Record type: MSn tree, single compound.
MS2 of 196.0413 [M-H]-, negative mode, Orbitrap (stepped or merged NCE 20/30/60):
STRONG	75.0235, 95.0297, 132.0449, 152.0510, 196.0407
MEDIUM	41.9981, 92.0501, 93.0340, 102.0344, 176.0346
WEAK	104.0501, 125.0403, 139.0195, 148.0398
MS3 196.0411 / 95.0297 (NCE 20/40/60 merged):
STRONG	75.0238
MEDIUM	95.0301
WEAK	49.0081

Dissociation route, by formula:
C9H7FNO3-, minus C3H3NO3 gives C6H4F-
FORMULA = C9H8FNO3
SMILES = O=C(O)CNC(=O)c1ccccc1F
